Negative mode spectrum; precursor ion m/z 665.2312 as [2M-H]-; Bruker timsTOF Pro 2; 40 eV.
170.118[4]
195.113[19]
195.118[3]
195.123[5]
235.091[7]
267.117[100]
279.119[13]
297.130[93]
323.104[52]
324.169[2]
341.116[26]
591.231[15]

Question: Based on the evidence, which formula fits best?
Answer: C16H14F3N5
